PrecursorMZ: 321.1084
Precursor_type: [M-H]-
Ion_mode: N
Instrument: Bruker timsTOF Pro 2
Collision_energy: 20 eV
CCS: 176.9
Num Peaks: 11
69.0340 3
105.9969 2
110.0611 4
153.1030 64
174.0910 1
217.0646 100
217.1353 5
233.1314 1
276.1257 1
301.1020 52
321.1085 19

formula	C13H20F2N2O3S
neutral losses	FH (hydrogen fluoride) to 301.1020
smiles	Cc1noc(C)c1CC(C)NS(=O)(=O)CC1CCC1(F)F
